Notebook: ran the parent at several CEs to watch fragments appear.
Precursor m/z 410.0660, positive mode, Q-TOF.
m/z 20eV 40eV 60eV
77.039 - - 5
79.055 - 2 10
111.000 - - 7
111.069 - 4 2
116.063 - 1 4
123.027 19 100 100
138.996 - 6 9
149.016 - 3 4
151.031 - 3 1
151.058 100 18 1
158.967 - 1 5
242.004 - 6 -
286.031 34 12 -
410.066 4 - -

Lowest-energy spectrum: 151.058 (C9H11S+) on top. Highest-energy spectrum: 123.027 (C7H7S+) on top.
Q: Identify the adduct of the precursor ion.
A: [M+H]+
Q: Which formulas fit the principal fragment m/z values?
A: 286.031 C12H13ClNO3S+; 151.058 C9H11S+; 123.027 C7H7S+; 79.055 C6H7+
Q: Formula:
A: C19H20ClNO3S2
Q: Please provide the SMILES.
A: Cc1ccc(SCCNC(=O)C2(S(=O)(=O)c3ccc(Cl)cc3)CC2)cc1
